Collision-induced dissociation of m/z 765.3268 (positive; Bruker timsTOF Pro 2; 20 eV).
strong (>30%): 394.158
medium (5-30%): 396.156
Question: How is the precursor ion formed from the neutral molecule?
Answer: [2M+Na]+
Question: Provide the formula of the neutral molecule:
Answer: C17H26FN3O3S
Question: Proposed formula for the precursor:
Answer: C34H52F2N6NaO6S2+
